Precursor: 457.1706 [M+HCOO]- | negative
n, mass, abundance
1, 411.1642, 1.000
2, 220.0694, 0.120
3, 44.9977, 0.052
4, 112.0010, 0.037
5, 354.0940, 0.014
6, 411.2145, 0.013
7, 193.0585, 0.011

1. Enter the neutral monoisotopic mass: 412.1722
2. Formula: C19H23F3N4O3
3. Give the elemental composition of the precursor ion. C20H24F3N4O5-
4. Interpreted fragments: 411.1642 C19H22F3N4O3-
5. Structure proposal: CCCCOc1ccc(NC(=O)N2CCC(c3nnc(C(F)(F)F)o3)CC2)cc1
6. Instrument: Orbitrap ID-X
7. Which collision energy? 20% (normalized)
